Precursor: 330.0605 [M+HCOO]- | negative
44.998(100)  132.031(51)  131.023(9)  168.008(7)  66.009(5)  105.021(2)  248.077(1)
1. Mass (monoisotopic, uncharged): 285.0629
2. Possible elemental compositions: C10H11F4NO4 (-0.4 ppm), C10H12ClN5O3 (-2.0 ppm), C13H10F3NO3 (+3.6 ppm), C11H12F5NS (+4.3 ppm), C11H7N7O3 (+4.4 ppm); 20 CHNOPSFCl formulas within 5 ppm
3. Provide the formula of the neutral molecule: C10H12ClN5O3
4. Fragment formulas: 168.008 C5H3ClN5-; 132.031 C5H2N5-; 131.023 C5HN5-
5. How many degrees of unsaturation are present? 7
6. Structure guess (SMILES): Nc1nc(Cl)nc2c1ncn2C1CC(O)C(CO)O1
7. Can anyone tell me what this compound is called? Cladribine
8. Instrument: Orbitrap ID-X
9. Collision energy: NCE 60%
